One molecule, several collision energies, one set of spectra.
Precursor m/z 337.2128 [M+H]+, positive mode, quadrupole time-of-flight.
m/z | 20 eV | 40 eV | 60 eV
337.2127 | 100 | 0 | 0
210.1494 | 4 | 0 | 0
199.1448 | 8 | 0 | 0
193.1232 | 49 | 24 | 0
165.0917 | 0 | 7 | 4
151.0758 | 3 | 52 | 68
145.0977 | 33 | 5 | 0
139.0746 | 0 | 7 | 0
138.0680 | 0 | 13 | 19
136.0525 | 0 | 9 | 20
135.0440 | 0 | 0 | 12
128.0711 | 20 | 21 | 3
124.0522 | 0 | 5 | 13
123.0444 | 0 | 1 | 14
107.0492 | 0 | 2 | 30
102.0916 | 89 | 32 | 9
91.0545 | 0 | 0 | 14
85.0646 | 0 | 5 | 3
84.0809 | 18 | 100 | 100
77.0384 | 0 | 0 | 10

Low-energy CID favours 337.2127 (C18H29N2O4+), whereas high-energy CID favours 84.0809 (C5H10N+).
fragments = 193.1232 C12H17O2+; 145.0977 C6H13N2O2+; 138.0680 C8H10O2+; 136.0525 C8H8O2+; 135.0440 C8H7O2+; 128.0711 C6H10NO2+; 124.0522 C7H8O2+; 123.0444 C7H7O2+
formula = C18H28N2O4
name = N-[2-(3,4-dimethoxyphenyl)-2-methylpropyl]-3-hydroxypiperidine-1-carboxamide
smiles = COc1ccc(C(C)(C)CNC(=O)N2CCCC(O)C2)cc1OC
